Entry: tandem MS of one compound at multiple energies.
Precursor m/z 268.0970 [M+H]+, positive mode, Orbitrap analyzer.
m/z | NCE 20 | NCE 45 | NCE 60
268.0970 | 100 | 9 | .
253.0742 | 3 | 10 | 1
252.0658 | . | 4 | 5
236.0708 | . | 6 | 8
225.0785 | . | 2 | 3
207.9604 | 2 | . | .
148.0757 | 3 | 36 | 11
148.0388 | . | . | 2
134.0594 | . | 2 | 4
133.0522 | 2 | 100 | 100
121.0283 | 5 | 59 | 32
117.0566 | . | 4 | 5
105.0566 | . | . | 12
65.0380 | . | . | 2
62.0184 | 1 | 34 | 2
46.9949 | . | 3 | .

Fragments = 253.0742 C15H11NO3+; 105.0566 C7H7N+
Formula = C16H13NO3
Class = Flavonoids / O-methylated flavonoids
Np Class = Shikimates and Phenylpropanoids / Flavonoids
Smiles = COc1cccc(-c2cc(=O)c3ccccc3o2)c1N
Name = 2-(2-amino-3-methoxyphenyl)-4H-1-benzopyran-4-one
